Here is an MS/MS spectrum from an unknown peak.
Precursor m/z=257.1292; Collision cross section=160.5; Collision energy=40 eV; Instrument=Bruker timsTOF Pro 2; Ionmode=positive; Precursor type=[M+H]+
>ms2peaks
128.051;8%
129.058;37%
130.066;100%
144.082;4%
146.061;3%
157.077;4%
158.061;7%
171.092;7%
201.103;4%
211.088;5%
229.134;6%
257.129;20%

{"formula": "C15H16N2O2", "smiles": "CC1(O)CCN(C(=O)c2ccnc3ccccc23)C1"}
